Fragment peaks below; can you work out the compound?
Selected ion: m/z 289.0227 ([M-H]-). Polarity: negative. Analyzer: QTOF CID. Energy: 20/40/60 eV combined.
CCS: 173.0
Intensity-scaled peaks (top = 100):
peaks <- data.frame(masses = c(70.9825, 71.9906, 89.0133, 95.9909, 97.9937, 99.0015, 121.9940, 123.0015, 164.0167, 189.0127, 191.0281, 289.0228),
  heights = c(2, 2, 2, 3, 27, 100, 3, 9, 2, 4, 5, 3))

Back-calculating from [M-H]-, 289.0227 + 1.0073 yields a neutral mass of 290.0300 Da.
Elemental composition C12H10N4OS2 (+1.3 ppm, RDBE 10), picked from 66 formulas within 10 ppm.
The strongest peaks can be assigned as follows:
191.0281 C9H7N2OS-, loss of C3H2N2S
189.0127 C9H5N2OS-, loss of C3H4N2S
123.0015 C5H3N2S-, loss of C7H6N2OS
99.0015 C3H3N2S-, loss of C9H6N2OS
97.9937 C3H2N2S-, loss of C9H7N2OS
Give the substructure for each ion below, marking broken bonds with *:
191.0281 *C1CCN(c2sccc2C#N)C1=O
189.0127 *C1CCN(c2sccc2C#N)C1=O
123.0015 *N(*)c1sccc1C#N
99.0015 *Sc1ncc[nH]1
ID: N#Cc1ccsc1N1CCC(Sc2ncc[nH]2)C1=O  FORMULA: C12H10N4OS2
